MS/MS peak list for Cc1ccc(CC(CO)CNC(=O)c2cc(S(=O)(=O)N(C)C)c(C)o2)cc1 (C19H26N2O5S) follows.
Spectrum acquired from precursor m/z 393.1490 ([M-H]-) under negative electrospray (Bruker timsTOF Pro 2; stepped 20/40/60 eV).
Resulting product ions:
393.149 [999] C19H25N2O5S-
147.082 [570] C10H11O-
188.039 [521] C7H10NO3S-
204.104 [233] C12H14NO2-
145.065 [192] C10H9O-
108.013 [176] C2H6NO2S-
347.163 [124]
65.004 [84]
143.988 [79] C5H4O3S-
160.062 [78]
80.028 [73] C5H4O-
129.071 [44] C10H9-
